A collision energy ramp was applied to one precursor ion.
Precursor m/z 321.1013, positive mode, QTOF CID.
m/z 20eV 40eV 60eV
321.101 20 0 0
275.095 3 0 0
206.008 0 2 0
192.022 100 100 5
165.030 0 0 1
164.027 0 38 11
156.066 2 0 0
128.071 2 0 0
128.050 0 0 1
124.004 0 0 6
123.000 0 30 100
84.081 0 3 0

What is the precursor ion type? [M+H]+. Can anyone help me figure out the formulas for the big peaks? 192.022 C10H7ClNO+; 164.027 C9H7ClN+. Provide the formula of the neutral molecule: C16H17ClN2O3. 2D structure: Cn1c(C(=O)N2CCC(C)(C(=O)O)C2)c(Cl)c2ccccc21.
